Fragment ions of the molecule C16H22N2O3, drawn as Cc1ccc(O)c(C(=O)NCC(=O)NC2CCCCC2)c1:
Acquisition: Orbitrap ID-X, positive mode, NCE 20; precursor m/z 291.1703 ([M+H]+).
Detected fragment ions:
83.0854 <3>
100.1120 <100>
135.0441 <39>
157.1335 <29>
164.0706 <11>
192.0656 <50>
